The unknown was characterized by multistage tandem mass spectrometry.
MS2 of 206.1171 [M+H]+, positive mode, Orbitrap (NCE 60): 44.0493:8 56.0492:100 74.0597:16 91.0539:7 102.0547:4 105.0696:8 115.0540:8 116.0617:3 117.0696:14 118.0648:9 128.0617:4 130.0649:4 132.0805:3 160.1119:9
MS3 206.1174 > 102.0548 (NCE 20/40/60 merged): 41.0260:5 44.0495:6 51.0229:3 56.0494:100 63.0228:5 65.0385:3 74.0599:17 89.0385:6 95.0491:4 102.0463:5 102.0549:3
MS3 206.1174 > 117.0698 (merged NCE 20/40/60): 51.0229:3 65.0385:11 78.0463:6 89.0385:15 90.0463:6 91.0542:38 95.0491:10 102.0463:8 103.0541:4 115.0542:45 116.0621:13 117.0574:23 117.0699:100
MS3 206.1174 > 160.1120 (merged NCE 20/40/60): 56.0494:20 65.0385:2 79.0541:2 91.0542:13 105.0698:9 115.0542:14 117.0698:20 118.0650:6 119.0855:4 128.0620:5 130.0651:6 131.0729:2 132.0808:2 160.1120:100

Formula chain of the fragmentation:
C12H16NO2+ -(C8H8)-> C4H8NO2+
C12H16NO2+ -(C3H7NO2)-> C9H9+
C12H16NO2+ -(CH2O2)-> C11H14N+
1. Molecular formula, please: C12H15NO2
2. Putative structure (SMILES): CC(C(=O)O)N1CCc2ccccc2C1
